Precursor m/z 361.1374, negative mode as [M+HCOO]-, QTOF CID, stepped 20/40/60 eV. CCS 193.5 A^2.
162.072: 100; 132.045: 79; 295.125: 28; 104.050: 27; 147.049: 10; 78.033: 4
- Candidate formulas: C18H18F2N2O (+1.5 ppm), C15H25ClN2OS (+5.0 ppm), C21H17FN2 (+5.1 ppm), C14H27Cl2FO2 (+6.3 ppm), C13H21FN4O2S (+7.2 ppm); 42 CHNOPSFCl formulas within 10 ppm
- What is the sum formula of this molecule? C18H18F2N2O
- Fragmentation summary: 295.125 C18H16FN2O-; 162.072 C10H9FN-; 147.049 C9H6FN-; 132.045 C8H6NO-; 104.050 C7H6N-
- Identify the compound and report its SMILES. O=C(CCc1ccncc1)NCC1(c2ccc(F)cc2F)CC1
